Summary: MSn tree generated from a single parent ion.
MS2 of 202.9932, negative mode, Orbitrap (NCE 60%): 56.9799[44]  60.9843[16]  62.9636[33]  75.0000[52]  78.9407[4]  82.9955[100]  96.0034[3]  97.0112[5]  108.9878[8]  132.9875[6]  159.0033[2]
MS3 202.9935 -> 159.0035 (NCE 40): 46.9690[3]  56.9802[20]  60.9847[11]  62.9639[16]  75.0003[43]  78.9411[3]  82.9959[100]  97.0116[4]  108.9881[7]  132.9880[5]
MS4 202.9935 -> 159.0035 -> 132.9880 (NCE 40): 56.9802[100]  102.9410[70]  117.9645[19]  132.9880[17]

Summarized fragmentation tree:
C7H8O3PS- -(CO2)-> C6H8OPS- -(C2H2)-> C4H6OPS-
Question: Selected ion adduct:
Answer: [M-H]-
Question: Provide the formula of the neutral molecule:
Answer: C7H9O3PS
Question: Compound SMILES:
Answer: CP(C)(=O)c1csc(C(=O)O)c1
